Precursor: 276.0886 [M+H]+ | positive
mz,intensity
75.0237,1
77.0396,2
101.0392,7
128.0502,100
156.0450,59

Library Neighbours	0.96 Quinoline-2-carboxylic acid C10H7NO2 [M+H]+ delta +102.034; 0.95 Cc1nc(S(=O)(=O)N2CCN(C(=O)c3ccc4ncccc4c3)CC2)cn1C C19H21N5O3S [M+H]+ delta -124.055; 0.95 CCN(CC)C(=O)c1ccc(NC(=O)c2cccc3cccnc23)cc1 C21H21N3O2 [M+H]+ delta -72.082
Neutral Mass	275.0807
Formula	C15H9N5O
Groups	benzene ring, pyridine
Smiles	c1cnc2c(-c3nc(-c4cnccn4)no3)cccc2c1
Instrument	Bruker timsTOF Pro 2
Collision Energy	40 eV
Ccs	158.8
